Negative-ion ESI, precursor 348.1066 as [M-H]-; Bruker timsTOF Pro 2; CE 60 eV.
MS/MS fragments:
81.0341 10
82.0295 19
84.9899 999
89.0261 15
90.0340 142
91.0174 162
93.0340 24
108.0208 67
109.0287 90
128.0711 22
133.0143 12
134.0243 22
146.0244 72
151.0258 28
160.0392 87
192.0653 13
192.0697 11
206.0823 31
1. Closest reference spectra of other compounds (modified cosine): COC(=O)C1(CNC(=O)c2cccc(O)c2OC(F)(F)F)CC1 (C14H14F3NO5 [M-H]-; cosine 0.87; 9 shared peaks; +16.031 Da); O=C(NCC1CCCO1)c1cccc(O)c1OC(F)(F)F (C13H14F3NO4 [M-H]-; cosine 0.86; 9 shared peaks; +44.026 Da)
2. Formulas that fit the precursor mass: C15H18F3NO5 (+0.5 ppm), C11H17F2N7O2S (+1.8 ppm), C8H24ClN7O2S2 (+5.0 ppm); 87 CHNOPSFCl formulas within 10 ppm
3. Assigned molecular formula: C15H18F3NO5
4. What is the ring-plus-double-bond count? 6
5. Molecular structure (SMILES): CCOC(=O)C(C)C(C)NC(=O)c1cccc(O)c1OC(F)(F)F
